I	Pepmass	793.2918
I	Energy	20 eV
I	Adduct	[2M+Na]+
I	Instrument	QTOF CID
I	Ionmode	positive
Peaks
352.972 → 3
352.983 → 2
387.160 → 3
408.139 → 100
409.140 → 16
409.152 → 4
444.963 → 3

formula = C19H22F3NO4
